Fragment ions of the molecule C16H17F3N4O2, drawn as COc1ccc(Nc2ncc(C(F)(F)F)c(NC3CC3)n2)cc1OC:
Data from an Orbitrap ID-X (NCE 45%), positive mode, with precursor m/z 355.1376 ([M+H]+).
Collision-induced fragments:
| m/e | rel_int % |
| :--- | :--- |
| 177.0636 | 15 |
| 178.0647 | 24 |
| 285.0785 | 23 |
| 299.0938 | 32 |
| 300.1020 | 32 |
| 315.1254 | 100 |
| 339.1067 | 36 |
| 355.1379 | 20 |
